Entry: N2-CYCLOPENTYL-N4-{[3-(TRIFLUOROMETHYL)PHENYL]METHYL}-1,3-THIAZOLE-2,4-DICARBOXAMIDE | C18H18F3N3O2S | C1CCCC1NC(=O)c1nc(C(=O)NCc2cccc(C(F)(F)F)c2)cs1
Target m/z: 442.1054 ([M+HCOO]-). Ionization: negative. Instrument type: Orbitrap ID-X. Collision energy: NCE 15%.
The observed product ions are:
strong (>30%): 396.099 [C18H17F3N3O2S-] 285.031 44.998
weak (<5%): 442.104
